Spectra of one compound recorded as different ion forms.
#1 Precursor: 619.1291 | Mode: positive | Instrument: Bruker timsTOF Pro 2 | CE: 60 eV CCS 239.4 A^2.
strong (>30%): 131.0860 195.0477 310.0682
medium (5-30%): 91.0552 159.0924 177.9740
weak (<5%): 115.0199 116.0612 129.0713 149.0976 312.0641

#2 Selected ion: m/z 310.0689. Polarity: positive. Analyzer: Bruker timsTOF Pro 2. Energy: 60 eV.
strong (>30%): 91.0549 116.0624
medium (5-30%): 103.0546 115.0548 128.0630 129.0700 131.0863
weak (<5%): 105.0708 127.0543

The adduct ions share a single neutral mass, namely 309.0609 from 619.1291 as [2M+H]+, 309.0616 from 310.0689 as [M+H]+.
Formula	C13H15N3O2S2
Fragments	from the [2M+H]+ precursor, 195.0477 C10H11O2S+, 177.9740 C3H4N3O2S2+, 131.0860 C10H11+, 116.0612 C9H8+, 91.0552 C7H7+
Smiles	Cc1nnc(NS(=O)(=O)c2ccc3c(c2)CCCC3)s1
